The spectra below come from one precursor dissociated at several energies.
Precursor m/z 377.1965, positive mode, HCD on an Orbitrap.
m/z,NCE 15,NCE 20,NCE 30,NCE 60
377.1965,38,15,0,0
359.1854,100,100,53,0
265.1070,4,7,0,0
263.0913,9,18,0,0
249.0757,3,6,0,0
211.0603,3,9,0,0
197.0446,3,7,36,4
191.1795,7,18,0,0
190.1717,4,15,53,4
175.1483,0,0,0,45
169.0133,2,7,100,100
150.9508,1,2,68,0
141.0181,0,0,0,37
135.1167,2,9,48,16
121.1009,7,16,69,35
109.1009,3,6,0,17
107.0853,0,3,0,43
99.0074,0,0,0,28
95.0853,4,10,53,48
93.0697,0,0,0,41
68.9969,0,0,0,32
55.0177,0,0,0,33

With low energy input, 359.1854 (C21H27O5+) is the prominent product ion; with high energy input, 169.0133 (C7H5O5+) is.
ADDUCT	[M+H]+
FRAGMENTS	359.1854 C21H27O5+; 263.0913 C14H15O5+; 197.0446 C9H9O5+; 191.1795 C14H23+; 190.1717 C14H22+; 175.1483 C13H19+; 169.0133 C7H5O5+; 141.0181 C6H5O4+
FORMULA	C21H28O6
CLASS	Organoheterocyclic compounds / Naphthopyrans
SMILES	CC12CCC3C(C)(C)C(O)CCC3(C)C1Cc1c(oc(C(=O)O)cc1=O)O2
